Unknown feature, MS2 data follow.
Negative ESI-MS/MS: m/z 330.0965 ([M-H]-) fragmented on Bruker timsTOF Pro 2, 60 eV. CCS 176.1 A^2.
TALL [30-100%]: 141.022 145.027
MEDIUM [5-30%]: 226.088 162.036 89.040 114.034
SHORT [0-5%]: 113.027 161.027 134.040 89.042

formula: C15H16F3NO4
smiles: O=C(O)CN(C(=O)c1cccc(C(F)(F)F)c1)C1CCOCC1
name: 2-[N-(oxan-4-yl)-1-[3-(trifluoromethyl)phenyl]formamido]acetic acid
